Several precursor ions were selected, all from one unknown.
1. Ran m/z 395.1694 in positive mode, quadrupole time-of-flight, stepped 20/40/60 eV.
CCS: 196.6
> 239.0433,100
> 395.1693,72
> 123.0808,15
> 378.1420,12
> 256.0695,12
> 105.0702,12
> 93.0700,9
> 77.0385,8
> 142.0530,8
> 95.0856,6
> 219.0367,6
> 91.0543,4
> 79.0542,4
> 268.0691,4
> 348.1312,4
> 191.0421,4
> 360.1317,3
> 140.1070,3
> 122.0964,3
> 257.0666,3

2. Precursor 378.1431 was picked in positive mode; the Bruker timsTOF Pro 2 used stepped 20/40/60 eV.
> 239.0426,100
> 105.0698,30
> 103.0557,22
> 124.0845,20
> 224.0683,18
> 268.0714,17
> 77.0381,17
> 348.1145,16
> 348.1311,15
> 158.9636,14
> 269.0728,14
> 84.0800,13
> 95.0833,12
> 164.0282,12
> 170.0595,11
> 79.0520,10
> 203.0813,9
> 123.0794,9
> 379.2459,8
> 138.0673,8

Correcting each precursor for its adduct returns 394.1621 from 395.1694 as [M+H]+, 394.1624 from 378.1431 as [M+H-NH3]+.
{"formula": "C19H21F3N4O2", "fragments": "from the [M+H]+ precursor, 378.1420 C19H19F3N3O2+, 256.0695 C11H9F3N3O+, 239.0433 C11H6F3N2O+, 123.0808 C8H11O+, 105.0702 C8H9+", "name": "N-{3-amino-7-oxaspiro[3.5]nonan-1-yl}-1-phenyl-5-(trifluoromethyl)-1H-pyrazole-3-carboxamide", "smiles": "NC1CC(NC(=O)c2cc(C(F)(F)F)n(-c3ccccc3)n2)C12CCOCC2"}
